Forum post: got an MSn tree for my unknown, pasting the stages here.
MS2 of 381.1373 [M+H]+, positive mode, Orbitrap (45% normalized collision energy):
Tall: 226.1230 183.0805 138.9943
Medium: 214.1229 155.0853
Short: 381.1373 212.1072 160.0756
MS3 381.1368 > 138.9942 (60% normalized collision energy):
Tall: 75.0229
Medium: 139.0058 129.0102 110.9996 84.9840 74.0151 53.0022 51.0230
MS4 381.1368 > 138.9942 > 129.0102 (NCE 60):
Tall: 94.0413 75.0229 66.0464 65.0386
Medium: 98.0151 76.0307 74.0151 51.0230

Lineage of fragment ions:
C22H22ClN2O2+ -(C15H18N2O)-> C7H4ClO+
Formula: C22H21ClN2O2
Smiles: c1(Cl)ccc(C(=O)N2CCC(=Cc3ccc(C4=NCCO4)cc3)CC2)cc1
